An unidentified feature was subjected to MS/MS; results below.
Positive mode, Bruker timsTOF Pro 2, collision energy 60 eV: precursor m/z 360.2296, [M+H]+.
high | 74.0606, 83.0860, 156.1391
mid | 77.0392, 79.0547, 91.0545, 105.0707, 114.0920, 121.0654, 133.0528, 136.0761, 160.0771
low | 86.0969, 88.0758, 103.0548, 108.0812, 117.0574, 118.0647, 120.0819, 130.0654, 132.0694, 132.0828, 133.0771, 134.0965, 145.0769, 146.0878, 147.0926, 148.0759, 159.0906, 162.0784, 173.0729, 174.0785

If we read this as [M+H]+, the neutral should be 360.2296 - 1.0073 = 359.2223 Da.
We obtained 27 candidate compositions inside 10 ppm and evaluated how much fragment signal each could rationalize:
C20H29N3O3 +4.0 ppm, 99%
C14H30N7O2P +6.9 ppm, 95%
C25H29NO -7.2 ppm, 94%
C13H26FN9O2 +8.3 ppm, 95%
Chosen: C20H29N3O3. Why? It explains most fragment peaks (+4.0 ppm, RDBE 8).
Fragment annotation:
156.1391 C9H18NO+, loss of C11H12N2O2
121.0654 C8H9O+, loss of C12H21N3O2
114.0920 C6H12NO+, loss of C14H18N2O2
105.0707 C8H9+, loss of C12H21N3O3
91.0545 C7H7+, loss of C13H23N3O3
83.0860 C6H11+, loss of C14H19N3O3
74.0606 C3H8NO+, loss of C17H22N2O2
Candidate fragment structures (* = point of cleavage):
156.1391 *CN(CCO)C1CCCCC1
121.0654 *Oc1cc(C)cc(C)c1
105.0707 *c1cc(C)cc(C)c1
83.0860 *C1CCCCC1
The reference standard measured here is 2-[cyclohexyl({3-[(3,5-dimethylphenoxy)methyl]-1,2,4-oxadiazol-5-yl}methyl)amino]ethan-1-ol, C20H29N3O3, Cc1cc(C)cc(OCc2noc(CN(CCO)C3CCCCC3)n2)c1.
